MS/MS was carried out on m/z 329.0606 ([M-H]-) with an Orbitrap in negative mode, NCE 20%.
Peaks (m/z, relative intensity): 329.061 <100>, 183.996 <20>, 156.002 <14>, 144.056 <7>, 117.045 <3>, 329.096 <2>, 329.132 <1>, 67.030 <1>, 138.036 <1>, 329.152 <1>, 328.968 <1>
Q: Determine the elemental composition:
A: C16H12ClFN4O
Q: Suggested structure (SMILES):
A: O=C(NCc1ccc(F)c(Cl)c1)c1ccc(-n2cccn2)nc1
